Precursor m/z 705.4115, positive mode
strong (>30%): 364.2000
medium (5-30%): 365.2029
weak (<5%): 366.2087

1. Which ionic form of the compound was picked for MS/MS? [2M+Na]+
2. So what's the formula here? C20H27N3O2
3. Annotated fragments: 364.2000 C20H27N3NaO2+
4. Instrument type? Bruker timsTOF Pro 2
5. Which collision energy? 40 eV
6. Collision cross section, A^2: 259.1
